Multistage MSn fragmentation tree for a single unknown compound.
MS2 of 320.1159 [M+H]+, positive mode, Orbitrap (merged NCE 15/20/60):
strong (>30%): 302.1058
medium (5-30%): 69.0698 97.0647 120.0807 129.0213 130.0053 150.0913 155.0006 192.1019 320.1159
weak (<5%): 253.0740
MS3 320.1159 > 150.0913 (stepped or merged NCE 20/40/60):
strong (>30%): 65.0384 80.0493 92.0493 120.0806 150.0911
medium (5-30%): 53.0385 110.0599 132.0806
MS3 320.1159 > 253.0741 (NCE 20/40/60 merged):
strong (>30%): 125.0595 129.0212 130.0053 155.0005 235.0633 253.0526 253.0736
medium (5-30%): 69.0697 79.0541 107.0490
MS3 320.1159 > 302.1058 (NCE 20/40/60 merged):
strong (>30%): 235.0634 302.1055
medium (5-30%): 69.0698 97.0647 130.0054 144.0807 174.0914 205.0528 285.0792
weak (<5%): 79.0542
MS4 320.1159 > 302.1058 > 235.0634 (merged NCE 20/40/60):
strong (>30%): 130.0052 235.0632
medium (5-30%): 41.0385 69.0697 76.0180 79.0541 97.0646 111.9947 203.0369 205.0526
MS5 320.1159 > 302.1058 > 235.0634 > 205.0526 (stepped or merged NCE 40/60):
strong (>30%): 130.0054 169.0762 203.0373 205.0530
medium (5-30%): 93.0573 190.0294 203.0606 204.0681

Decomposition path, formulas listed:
C16H19ClN3O2+ -(C7H7ClN2O)-> C9H12NO+
C16H19ClN3O2+ -(C4H5N)-> C12H14ClN2O2+
C16H19ClN3O2+ -(H2O)-> C16H17ClN3O+ -(C4H5N)-> C12H12ClN2O+ -(CH2O)-> C11H10ClN2+
formula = C16H18ClN3O2
smiles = c1(NC(=O)CC2(n3cccc3)CCOCC2)ccc(Cl)cn1
